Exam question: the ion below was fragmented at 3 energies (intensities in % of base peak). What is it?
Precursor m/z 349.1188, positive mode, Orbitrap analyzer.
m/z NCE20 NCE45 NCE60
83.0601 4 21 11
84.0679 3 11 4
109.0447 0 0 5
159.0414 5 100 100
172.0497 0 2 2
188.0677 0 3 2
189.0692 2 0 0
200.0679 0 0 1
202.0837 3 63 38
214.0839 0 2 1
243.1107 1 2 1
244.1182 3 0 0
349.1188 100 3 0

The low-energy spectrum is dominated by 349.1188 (C15H20F3N2O2S+), the high-energy spectrum by 159.0414 (C8H6F3+).
- Which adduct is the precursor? [M+H]+
- Assign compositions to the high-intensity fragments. 202.0837 C10H11F3N+; 159.0414 C8H6F3+; 84.0679 C4H8N2+; 83.0601 C4H7N2+
- Give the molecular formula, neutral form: C15H19F3N2O2S
- What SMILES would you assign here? O=S(=O)(C1CC1)N1CCN(Cc2cccc(C(F)(F)F)c2)CC1
